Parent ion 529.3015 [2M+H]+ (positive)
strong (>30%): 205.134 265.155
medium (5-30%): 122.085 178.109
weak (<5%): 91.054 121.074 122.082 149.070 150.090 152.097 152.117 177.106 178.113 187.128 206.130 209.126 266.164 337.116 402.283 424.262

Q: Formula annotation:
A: C14H20N2O3
Q: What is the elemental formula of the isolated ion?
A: C28H41N4O6+
Q: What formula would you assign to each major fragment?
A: 265.155 C14H21N2O3+, 205.134 C12H17N2O+, 122.085 C7H10N2+
Q: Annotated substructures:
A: ester; amide; methoxy; aniline nitrogen; benzene ring
Q: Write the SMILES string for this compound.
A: CCC(=O)Nc1cccc(NC(C)C(=O)OC)c1C
Q: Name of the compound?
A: methyl 2-[(2-methyl-3-propanamidophenyl)amino]propanoate
Q: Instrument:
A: Bruker timsTOF Pro 2
Q: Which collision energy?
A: 20/40/60 eV combined
